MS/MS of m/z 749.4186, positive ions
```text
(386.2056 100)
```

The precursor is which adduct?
[2M+Na]+
neutral_monoisotopic_mass:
363.2158
Which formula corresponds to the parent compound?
C19H29N3O4
Can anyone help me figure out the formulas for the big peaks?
386.2056 C19H29N3NaO4+
Q: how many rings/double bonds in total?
7
Instrument:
Bruker timsTOF Pro 2
Collision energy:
20/40/60 eV combined
CCS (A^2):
266.6
